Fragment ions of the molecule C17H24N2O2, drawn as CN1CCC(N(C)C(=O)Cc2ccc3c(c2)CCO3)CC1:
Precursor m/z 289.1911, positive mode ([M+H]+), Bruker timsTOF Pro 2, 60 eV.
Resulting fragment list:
(133.0653,999) C9H9O+
(98.0972,274) C6H12N+
(105.0704,263) C8H9+
(77.0393,145) C6H5+
(79.0550,137) C6H7+
(103.0547,130) C8H7+
(96.0814,31) C6H10N+
(70.0659,30) C4H8N+
